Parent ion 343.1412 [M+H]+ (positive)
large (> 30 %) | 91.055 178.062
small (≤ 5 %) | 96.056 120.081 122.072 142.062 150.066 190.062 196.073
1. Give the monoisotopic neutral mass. 342.1328
2. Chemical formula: C17H18N4O4
3. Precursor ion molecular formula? C17H19N4O4+
4. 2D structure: OC(=O)Cn1ccc(NC(=O)C2CC(=O)N(Cc3ccccc3)C2)n1
5. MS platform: Bruker timsTOF Pro 2
6. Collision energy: 40 eV
7. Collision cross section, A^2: 179.2
